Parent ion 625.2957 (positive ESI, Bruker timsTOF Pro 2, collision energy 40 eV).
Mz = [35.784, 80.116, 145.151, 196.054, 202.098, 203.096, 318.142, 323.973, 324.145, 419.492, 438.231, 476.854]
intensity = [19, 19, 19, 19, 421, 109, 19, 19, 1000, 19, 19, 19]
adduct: [2M+Na]+
formula: C15H19N5O2
smiles: CCc1[nH]ncc1C(=O)N(C)CC(=O)Nc1cc(C)ccn1
